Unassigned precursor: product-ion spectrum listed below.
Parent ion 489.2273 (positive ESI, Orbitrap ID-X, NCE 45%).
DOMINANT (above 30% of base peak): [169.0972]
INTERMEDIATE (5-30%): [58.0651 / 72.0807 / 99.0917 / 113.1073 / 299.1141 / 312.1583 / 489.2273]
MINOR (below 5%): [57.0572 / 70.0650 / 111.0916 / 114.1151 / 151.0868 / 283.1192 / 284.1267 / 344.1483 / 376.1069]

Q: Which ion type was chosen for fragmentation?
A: [M+H]+
Q: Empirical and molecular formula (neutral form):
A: C23H32N6O4S
Q: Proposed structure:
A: CCCc1nc(C)c2c(=O)nc(-c3cc(S(=O)(=O)N4CCN(CC)CC4)ccc3OCC)[nH]n12
